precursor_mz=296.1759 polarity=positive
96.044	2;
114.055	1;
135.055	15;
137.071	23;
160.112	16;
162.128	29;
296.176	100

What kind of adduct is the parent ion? [M+H]+
Possible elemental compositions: C10H23ClFN7 (-0.4 ppm), C18H21N3O (+0.5 ppm), C8H19F2N9O (+1.9 ppm), C15H22FN3O2 (-3.3 ppm); 6 CHNOPSFCl formulas within 5 ppm
Molecular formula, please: C18H21N3O
Which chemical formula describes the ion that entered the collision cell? C18H22N3O+
What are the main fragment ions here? 162.128 C11H16N+; 160.112 C11H14N+; 137.071 C7H9N2O+
Q: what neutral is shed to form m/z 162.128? C7H6N2O
rdbe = 10
Functional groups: amide, benzene ring, pyrrolidine, pyrimidine
SMILES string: C1C(Cc2ccccc2)CCN1C(=O)c1cnc(C)nc1C
Which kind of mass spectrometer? Orbitrap ID-X
Collision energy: NCE 20%
